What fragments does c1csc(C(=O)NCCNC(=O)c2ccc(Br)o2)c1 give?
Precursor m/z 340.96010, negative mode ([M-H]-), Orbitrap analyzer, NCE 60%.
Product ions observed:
41.99805, Intensität 89.4; 78.91832, Intensität 100.0; 82.99559, Intensität 10.9
